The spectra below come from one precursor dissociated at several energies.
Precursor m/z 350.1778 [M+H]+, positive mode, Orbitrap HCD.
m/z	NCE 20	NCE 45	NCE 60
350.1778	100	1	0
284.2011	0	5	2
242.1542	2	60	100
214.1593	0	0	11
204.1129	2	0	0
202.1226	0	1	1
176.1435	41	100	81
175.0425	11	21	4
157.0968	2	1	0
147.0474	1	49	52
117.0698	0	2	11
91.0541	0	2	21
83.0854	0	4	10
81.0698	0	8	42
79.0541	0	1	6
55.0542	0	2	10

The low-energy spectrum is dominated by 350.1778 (C19H28NO3S+), the high-energy spectrum by 242.1542 (C16H20NO+).
Q: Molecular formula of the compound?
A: C19H27NO3S
Q: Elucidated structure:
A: O=C(CC1CCCS(=O)(=O)C1)N1CCC(Cc2ccccc2)CC1
